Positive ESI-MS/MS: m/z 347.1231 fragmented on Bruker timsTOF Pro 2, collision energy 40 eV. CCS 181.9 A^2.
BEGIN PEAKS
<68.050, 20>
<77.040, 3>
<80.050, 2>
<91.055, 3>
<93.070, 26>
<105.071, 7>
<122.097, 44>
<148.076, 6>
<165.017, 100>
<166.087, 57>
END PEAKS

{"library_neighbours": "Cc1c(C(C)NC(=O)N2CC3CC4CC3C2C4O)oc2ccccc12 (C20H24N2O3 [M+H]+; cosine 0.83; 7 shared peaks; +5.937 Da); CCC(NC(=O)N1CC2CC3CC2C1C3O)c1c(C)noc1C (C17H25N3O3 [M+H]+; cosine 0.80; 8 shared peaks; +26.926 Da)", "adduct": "[M+H]+", "neutral_mass": "346.1151", "candidate_formulas": "C12H27ClN2O3S2 (+1.9 ppm), C18H19FN2O2S (+2.0 ppm), C15H23FN2O2S2 (-7.7 ppm); 91 CHNOPSFCl formulas within 10 ppm", "formula": "C18H19FN2O2S", "fragments": "166.087 C9H12NO2+, 165.017 C9H6FS+, 122.097 C8H12N+", "name": "N-[(5-fluoro-1-benzothiophen-2-yl)methyl]-2-hydroxy-4-azatricyclo[4.2.1.0,3,7]nonane-4-carboxamide", "smiles": "O=C(NCc1cc2cc(F)ccc2s1)N1CC2CC3CC2C1C3O"}
